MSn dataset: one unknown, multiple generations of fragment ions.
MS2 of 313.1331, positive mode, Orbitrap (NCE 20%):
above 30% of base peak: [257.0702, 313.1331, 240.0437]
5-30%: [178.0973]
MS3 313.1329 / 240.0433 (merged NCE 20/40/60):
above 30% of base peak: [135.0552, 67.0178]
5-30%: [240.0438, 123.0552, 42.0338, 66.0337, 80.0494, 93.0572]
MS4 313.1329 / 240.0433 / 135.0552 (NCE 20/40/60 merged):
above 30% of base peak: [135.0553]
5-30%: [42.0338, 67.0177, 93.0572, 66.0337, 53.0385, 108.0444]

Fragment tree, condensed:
C13H21N4O3S+, minus C4H11N gives C9H10N3O3S+
1. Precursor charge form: [M+H]+
2. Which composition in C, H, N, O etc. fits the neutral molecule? C13H20N4O3S
3. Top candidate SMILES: CCC(C)NS(=O)(=O)c1c(C)[nH]c(C)c1-c1nnc(C)o1
4. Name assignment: N-(BUTAN-2-YL)-2,5-DIMETHYL-4-(5-METHYL-1,3,4-OXADIAZOL-2-YL)-1H-PYRROLE-3-SULFONAMIDE
